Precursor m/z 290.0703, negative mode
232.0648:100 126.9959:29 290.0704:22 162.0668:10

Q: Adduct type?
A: [M-H]-
Q: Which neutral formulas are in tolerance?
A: C11H17NO6S (-0.3 ppm), C14H14ClN3O2 (+0.4 ppm), C13H14N3O3P (+1.0 ppm), C10H7F2N9 (-5.7 ppm); 45 CHNOPSFCl formulas within 10 ppm
Q: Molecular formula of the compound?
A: C14H14ClN3O2
Q: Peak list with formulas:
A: 232.0648 C12H11ClN3-, 162.0668 C8H8N3O-, 126.9959 C6H4ClO-
Q: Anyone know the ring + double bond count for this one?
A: 9
Q: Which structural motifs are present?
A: amide, benzene ring, pyrazole, aryl chloride
Q: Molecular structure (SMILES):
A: C1CC1c1cc(NC(=O)COc2ccc(Cl)cc2)[nH]n1
Q: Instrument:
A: Bruker timsTOF Pro 2
Q: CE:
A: 20 eV
Q: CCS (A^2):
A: 172.6
